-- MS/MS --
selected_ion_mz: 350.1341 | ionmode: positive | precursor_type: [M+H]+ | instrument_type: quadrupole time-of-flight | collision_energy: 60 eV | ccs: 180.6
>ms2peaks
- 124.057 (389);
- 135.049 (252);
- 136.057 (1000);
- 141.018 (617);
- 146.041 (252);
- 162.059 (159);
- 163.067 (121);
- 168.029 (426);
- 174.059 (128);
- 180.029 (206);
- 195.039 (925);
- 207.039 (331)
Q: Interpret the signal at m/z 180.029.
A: C9H7FNS+
Q: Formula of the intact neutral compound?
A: C17H20FN3O2S
Q: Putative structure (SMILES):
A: c1cc(-c2ncsc2NC(=O)CNC(=O)CC(C)(C)C)ccc1F
